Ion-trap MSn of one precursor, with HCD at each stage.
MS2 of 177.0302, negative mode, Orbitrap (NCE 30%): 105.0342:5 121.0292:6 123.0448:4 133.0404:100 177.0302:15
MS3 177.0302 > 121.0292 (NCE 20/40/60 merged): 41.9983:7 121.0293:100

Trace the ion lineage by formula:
C8H5N2O3- -(CN2O)-> C7H5O2-
Adduct	[M-H]-
Formula	C8H6N2O3
Smiles	O=C(O)c1ccc2[nH][nH]c(=O)c2c1
